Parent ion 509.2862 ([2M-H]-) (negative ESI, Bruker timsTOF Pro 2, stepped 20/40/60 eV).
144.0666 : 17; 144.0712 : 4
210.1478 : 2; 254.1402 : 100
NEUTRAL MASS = 255.1471
FORMULA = C13H21NO4
NAME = 2-[4-(2,4-dimethylpent-4-enoyl)morpholin-3-yl]acetic acid
SMILES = C=C(C)CC(C)C(=O)N1CCOCC1CC(=O)O
